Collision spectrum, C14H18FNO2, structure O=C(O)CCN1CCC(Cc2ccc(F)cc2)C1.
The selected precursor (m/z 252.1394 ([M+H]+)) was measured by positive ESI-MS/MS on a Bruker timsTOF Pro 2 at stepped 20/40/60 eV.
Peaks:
'82.0658': 8
'83.0732': 8
'109.0451': 78
'129.0702': 7
'134.0528': 8
'149.0765': 64
'192.1186': 100
'252.1396': 100
